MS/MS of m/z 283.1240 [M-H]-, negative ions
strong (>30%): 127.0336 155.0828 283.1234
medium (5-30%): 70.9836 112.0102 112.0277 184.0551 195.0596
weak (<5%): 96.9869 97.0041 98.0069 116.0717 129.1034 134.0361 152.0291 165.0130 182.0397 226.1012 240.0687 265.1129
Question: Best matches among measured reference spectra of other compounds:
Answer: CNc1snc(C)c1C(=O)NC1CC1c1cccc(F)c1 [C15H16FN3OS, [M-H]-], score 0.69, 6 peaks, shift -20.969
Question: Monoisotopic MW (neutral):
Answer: 284.1307
Question: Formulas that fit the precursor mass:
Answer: C20H16N2 (-0.3 ppm), C12H20N4O2S (+2.0 ppm), C10H22FN2O4P (+4.1 ppm), C11H24O6S (+6.7 ppm), C14H18F2N2O2 (-8.3 ppm); 24 CHNOPSFCl formulas within 10 ppm
Question: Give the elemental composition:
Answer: C12H20N4O2S
Question: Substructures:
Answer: amide
Question: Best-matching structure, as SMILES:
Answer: C(=O)(NC(C(=O)NC)C(C)C)c1c(C)nsc1NC
Question: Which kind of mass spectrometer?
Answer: Bruker timsTOF Pro 2
Question: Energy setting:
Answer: 20/40/60 eV combined
Question: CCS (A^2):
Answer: 166.6
